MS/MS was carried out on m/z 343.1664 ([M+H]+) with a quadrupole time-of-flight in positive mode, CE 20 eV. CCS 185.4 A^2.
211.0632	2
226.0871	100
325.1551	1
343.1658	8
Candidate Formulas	C15H29F2O2PS (-0.8 ppm), C19H22N2O4 (+3.4 ppm), C11H27ClN6O2S (-3.9 ppm), C11H26N4O6S (+5.3 ppm), C9H26N8O2S2 (-8.4 ppm); 56 CHNOPSFCl formulas within 10 ppm
Formula	C19H22N2O4
Fragments	226.0871 C14H12NO2+
Groups	amide, alcohol, methoxy, aniline nitrogen, benzene ring
Smiles	COc1ccccc1Nc1ccccc1C(=O)NCC1(O)CCOC1
